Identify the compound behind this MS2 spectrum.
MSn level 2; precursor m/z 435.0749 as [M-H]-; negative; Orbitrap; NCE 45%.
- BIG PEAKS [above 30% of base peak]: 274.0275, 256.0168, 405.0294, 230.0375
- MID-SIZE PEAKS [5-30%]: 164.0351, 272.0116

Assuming [M-H]-, subtracting the adduct gives 435.0749 + 1.0073 = 436.0822 Da for the neutral.
With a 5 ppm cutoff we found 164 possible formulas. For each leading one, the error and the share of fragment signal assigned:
C22H17N2O6P -0.6 ppm, 100%
C21H13FN4O6 +0.6 ppm, 100%
C23H17ClN2O5 -1.0 ppm, 100%
C18H18Cl2N6O3 +1.0 ppm, 100%
The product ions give C23H17ClN2O5 and C22H17N2O6P the same support; formula: C23H17ClN2O5 (-1.0 ppm, RDBE 16).
Fragment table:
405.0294 C21H10ClN2O5-, loss of C2H6
256.0168 C14H7ClNO2-, loss of C9H9NO3
230.0375 C13H9ClNO-, loss of C10H7NO4
164.0351 C8H6NO3-, loss of C15H10ClNO2
Candidate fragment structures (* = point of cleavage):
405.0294 *Oc1ccc(O*)c(NC(=O)c2ccc3c(c2)C(=O)N(c2ccc(Cl)cc2)C3=O)c1
256.0168 *c1ccc2c(c1)C(=O)N(c1ccc(Cl)cc1)C2=O
It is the C23H17ClN2O5 compound drawn as COc1ccc(OC)c(NC(=O)c2ccc3c(c2)C(=O)N(c2ccc(Cl)cc2)C3=O)c1.
